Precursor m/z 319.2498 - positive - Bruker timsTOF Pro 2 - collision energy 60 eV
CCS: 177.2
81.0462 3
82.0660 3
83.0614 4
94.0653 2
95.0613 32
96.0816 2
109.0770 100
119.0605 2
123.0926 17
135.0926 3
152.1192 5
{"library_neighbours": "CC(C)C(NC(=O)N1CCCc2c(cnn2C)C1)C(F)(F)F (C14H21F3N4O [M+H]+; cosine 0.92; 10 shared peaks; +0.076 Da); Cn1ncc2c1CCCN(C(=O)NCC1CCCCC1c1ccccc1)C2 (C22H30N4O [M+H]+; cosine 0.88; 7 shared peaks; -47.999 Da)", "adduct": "[M+H]+", "formula": "C18H30N4O", "smiles": "CCCC(NC(=O)N1CCCc2c(cnn2C)C1)C1CCCC1"}
